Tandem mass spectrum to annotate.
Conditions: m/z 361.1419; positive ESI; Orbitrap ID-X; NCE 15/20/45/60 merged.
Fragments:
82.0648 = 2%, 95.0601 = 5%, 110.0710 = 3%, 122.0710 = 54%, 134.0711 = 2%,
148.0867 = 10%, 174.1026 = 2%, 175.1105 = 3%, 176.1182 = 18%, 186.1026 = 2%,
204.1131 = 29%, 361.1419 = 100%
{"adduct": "[M+H]+", "formula": "C18H21ClN4O2", "smiles": "COc1ccc(Cl)cc1NC(=O)C1CCN(c2ccc(C)nn2)CC1"}
